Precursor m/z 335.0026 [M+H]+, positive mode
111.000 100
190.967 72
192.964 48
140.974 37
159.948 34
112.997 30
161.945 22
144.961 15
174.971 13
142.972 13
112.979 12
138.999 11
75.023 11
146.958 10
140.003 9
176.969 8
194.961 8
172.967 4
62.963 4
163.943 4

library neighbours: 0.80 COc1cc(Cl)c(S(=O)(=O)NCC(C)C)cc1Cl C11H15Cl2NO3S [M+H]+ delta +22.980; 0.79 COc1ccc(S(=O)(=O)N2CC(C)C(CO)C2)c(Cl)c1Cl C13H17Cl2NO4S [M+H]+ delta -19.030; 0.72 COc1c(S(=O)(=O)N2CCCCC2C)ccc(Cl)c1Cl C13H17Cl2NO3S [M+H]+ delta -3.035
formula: C12H12Cl2N2O3S
smiles: COc1c(S(=O)(=O)n2nc(C)cc2C)ccc(Cl)c1Cl
instrument: Bruker timsTOF Pro 2
collision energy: 40 eV
ccs: 164.1
